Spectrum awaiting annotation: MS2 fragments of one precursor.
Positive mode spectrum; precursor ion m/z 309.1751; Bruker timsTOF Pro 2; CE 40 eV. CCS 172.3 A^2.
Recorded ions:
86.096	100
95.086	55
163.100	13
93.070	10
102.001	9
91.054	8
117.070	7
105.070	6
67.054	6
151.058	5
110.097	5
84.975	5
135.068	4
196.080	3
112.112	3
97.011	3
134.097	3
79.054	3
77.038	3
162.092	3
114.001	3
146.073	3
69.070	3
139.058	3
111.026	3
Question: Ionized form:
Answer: [M+H]+
Question: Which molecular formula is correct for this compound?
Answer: C15H24N4OS
Question: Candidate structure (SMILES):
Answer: C1CCCCN1C1(CNC(=O)c2cnns2)CCCCC1
Question: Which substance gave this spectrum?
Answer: N-{[1-(piperidin-1-yl)cyclohexyl]methyl}-1,2,3-thiadiazole-5-carboxamide
